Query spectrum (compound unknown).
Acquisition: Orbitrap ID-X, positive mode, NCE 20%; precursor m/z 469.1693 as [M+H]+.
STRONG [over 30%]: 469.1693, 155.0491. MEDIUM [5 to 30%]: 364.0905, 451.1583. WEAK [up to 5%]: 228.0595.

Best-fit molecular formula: C27H24N4O2S. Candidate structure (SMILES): O=C(Nc1ccccc1-c1cn2c(CN3CCC(O)C3)csc2n1)c1ccc2ccccc2c1.
